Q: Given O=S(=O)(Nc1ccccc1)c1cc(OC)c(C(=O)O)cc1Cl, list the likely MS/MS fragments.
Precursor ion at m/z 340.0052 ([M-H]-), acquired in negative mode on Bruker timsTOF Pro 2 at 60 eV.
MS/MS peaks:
75.0231 10
90.0335 4
91.0417 13
92.0499 100
105.0344 5
125.9879 2
141.9829 8
152.0502 3
153.0584 35
155.0370 3
169.9772 8
180.0449 2
181.0524 60
216.0212 8
Ion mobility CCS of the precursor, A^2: 179.3
